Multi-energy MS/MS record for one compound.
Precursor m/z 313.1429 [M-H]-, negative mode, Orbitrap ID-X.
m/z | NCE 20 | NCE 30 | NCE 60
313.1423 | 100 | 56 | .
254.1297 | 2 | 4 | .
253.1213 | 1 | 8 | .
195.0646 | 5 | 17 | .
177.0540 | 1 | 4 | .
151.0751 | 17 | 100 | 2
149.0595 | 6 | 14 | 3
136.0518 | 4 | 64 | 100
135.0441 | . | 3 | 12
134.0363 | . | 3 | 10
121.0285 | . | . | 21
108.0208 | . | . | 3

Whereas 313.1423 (C19H21O4-) is the most intense fragment under gentle conditions, 136.0518 (C8H8O2-) prevails under harsh ones.
Peak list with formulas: 195.0646 C10H11O4-, 151.0751 C9H11O2-, 149.0595 C9H9O2-, 136.0518 C8H8O2-, 135.0441 C8H7O2-, 121.0285 C7H5O2-. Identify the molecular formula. C19H22O4. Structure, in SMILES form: COc1ccc(CCC(=O)O)cc1OCCCc1ccccc1.
